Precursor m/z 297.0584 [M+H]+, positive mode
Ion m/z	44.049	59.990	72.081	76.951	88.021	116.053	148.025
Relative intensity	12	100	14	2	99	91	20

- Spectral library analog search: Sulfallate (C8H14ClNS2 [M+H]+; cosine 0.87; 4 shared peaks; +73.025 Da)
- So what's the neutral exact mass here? 296.0509
- Molecular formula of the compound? C10H20N2S4
- What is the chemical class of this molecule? Amines
- Which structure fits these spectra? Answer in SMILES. CCN(CC)C(=S)SSC(=S)N(CC)CC
- Annotated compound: disulfiram
- Which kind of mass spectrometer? Orbitrap ID-X, MSn scans merged into one pseudo-MS2
- Which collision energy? merged NCE 15/20/40/60
